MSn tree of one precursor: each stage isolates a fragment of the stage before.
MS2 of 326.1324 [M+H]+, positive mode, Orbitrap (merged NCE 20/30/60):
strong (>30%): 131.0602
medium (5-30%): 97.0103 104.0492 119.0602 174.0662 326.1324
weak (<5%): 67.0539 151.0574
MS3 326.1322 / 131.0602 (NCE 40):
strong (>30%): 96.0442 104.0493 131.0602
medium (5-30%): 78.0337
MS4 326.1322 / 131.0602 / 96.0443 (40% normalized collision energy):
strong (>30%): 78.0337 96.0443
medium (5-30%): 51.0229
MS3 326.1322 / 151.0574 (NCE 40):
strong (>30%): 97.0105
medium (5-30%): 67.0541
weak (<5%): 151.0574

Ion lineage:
C18H20N3OS+, minus C10H13NOS gives C8H7N2+
C18H20N3OS+, minus C9H9N3O gives C9H11S+
Question: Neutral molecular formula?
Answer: C18H19N3OS
Question: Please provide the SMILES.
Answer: O=C(NCc1cnn2ccccc12)C1(c2cccs2)CCCC1
